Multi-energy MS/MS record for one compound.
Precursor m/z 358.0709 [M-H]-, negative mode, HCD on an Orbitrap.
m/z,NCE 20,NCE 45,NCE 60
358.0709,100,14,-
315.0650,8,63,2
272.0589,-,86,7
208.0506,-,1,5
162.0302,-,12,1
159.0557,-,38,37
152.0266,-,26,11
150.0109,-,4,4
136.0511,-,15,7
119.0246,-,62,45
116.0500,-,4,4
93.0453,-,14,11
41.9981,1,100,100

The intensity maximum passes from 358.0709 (C16H13ClN5O3-) at low energy to 41.9981 (CNO-) at high energy.
What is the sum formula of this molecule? C16H14ClN5O3
Identify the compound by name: 5-[4-chloro-3-(2-oxoimidazolidin-1-yl)benzamido]pyridine-2-carboxamide
Compound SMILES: c1cc(NC(=O)c2ccc(Cl)c(N3CCNC3=O)c2)cnc1C(N)=O
